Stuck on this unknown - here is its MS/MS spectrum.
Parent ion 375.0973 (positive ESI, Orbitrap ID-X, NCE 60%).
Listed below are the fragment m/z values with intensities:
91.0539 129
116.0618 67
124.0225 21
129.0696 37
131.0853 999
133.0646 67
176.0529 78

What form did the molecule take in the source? [M+H]+
PRECURSOR_FORMULA: C19H17F2N2O2S+
What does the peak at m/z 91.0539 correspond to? C7H7+
Give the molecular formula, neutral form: C19H16F2N2O2S
What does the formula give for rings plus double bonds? 12
Resolved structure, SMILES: Cc1ccc(-c2cnc(SCC(=O)Nc3cc(F)ccc3F)o2)cc1C
Identified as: N-(2,5-difluorophenyl)-2-{[5-(3,4-dimethylphenyl)-1,3-oxazol-2-yl]sulfanyl}acetamide
